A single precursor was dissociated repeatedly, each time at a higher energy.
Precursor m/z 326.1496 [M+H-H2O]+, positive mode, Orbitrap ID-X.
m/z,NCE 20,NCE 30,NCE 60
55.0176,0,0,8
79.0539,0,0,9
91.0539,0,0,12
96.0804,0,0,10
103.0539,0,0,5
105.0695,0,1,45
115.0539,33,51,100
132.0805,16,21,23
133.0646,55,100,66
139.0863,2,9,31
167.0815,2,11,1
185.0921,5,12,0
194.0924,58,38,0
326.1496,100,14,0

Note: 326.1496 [C18H20N3O3+] is the top peak at low CE, replaced by 115.0539 [C9H7+] once the energy is high.
{"fragments": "194.0924 C9H12N3O2+, 167.0815 C8H11N2O2+, 139.0863 C7H11N2O+, 133.0646 C9H9O+, 132.0805 C9H10N+, 115.0539 C9H7+, 105.0695 C8H9+, 91.0539 C7H7+", "formula": "C18H21N3O4", "smiles": "O=C(CN1C(=O)NC2(CCCC2)C1=O)NC1c2ccccc2CC1O"}
